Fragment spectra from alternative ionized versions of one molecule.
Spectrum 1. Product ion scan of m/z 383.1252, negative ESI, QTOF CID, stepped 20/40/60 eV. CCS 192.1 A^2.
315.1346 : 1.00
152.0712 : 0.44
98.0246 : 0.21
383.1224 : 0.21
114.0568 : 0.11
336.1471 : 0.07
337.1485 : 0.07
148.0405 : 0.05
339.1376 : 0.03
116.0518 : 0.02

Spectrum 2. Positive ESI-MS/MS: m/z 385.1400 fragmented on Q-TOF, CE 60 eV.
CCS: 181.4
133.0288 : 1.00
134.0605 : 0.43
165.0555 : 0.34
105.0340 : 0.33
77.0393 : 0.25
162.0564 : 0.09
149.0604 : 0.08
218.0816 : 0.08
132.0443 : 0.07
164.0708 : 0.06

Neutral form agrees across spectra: 384.1325 from 383.1252 as [M-H]-; 384.1327 from 385.1400 as [M+H]+.
FORMULA: C20H20N2O6
FRAGMENTS: from the [M+H]+ precursor, 165.0555 C9H9O3+, 134.0605 C8H8NO+, 133.0288 C8H5O2+, 105.0340 C7H5O+, 77.0393 C6H5+
SMILES: COc1ccc(CNC(=O)CCN2C(=O)COc3ccccc32)cc1C(=O)O
